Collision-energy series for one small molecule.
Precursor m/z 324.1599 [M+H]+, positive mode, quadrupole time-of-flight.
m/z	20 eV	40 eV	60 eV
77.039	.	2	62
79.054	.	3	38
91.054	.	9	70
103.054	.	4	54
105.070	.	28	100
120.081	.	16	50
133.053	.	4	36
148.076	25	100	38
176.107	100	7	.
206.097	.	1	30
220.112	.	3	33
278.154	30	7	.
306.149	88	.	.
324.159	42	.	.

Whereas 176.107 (C11H14NO+) is the most intense fragment under gentle conditions, 105.070 (C8H9+) prevails under harsh ones.
Fragments	306.149 C20H20NO2+, 278.154 C19H20NO+, 220.112 C16H14N+, 176.107 C11H14NO+, 148.076 C9H10NO+, 120.081 C8H10N+, 105.070 C8H9+, 103.054 C8H7+
Formula	C20H21NO3
Smiles	CCN(C(=O)C1Cc2ccccc2C(=O)O1)c1cc(C)ccc1C
Name	N-(2,5-dimethylphenyl)-N-ethyl-1-oxo-3,4-dihydro-1H-2-benzopyran-3-carboxamide
